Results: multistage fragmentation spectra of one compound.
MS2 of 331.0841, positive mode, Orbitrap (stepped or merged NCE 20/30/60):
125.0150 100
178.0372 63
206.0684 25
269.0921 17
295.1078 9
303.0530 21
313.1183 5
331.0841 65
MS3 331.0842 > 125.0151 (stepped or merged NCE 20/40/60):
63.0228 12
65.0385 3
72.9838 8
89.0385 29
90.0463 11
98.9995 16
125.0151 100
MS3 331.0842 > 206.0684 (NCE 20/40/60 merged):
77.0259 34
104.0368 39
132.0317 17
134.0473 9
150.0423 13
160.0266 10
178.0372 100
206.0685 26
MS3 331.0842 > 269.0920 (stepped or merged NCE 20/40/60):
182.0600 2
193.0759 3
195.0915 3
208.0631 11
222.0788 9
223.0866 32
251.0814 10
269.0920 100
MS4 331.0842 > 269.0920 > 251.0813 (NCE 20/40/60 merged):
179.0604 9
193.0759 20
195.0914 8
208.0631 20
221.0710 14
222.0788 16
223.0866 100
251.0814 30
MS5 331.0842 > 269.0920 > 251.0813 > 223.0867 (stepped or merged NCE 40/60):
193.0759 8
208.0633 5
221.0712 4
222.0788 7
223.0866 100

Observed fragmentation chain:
C17H16ClN2O3+ -(C10H10N2O3)-> C7H6Cl+
C17H16ClN2O3+ -(C7H6Cl)-> C10H10N2O3+
C17H16ClN2O3+ -(C2H3Cl)-> C15H13N2O3+ -(H2O)-> C15H11N2O2+ -(CO)-> C14H11N2O+
Anyone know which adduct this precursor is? [M+H]+. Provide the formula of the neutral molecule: C17H15ClN2O3. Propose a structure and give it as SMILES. c1cc(COc2cccn3cc(C(=O)OCC)nc23)ccc1Cl.
